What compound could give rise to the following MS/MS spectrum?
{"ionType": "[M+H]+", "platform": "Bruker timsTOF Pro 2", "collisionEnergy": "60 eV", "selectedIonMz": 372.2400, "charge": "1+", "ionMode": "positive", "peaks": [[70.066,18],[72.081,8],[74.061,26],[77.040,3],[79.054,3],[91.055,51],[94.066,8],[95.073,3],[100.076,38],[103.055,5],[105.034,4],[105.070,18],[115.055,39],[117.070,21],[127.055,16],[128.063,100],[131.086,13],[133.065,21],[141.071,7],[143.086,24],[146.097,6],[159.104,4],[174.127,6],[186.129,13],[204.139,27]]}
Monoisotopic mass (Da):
371.2321
Proposed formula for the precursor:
C20H30N5O2+
Assign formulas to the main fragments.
128.063 C10H8+, 115.055 C9H7+, 91.055 C7H7+
Give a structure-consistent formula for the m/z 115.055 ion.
C9H7+
Assign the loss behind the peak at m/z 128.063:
C10H22N5O2
Characteristic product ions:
91.055 = benzyl/tropylium
Empirical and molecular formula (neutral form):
C20H29N5O2
Total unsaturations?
9
Identify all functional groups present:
alcohol; tertiary amine; benzene ring; piperidine
Structure, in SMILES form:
OCC1CN(Cc2nnnn2CC2CCOCC2)CCC1c1ccccc1
Assigned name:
[(3R,4R)-1-({1-[(oxan-4-yl)methyl]-1H-1,2,3,4-tetrazol-5-yl}methyl)-4-phenylpiperidin-3-yl]methanol
